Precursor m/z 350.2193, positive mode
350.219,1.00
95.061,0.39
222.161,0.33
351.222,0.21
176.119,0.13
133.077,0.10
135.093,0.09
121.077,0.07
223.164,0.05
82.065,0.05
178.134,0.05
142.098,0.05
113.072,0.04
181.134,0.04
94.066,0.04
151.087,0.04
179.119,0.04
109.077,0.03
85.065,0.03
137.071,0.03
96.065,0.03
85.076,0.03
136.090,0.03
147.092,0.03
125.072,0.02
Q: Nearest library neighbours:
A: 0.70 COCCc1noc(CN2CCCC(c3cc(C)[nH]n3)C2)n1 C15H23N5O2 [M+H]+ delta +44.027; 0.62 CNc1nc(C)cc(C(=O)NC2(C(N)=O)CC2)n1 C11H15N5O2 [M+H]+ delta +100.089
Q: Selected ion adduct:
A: [M+H]+
Q: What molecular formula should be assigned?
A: C17H27N5O3
Q: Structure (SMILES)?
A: CCOCC1CN(CC(=O)N2CCNC(=O)C2)CC1c1cnn(C)c1
Q: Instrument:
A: Bruker timsTOF Pro 2
Q: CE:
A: 20/40/60 eV combined
Q: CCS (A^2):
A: 191.8
